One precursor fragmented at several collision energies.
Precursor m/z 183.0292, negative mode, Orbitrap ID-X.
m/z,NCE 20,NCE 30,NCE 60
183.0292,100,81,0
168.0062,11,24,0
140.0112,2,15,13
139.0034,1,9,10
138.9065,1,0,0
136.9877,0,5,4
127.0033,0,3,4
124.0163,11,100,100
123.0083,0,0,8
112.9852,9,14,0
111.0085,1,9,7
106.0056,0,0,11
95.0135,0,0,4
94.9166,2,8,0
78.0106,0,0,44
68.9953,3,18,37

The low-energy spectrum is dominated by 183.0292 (C8H7O5-), the high-energy spectrum by 124.0163 (C6H4O3-).
{"adduct": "[M-H]-", "fragments": "168.0062 C7H4O5-; 140.0112 C6H4O4-; 139.0034 C6H3O4-; 124.0163 C6H4O3-; 106.0056 C6H2O2-; 78.0106 C5H2O-", "formula": "C8H8O5", "class": "Benzoic acids and derivatives", "name": "Methyl gallate", "smiles": "COC(=O)c1cc(O)c(O)c(O)c1", "reported_from": "Haematoxylum campechianum, Paeonia emodi, Galphimia glauca and 56 more"}
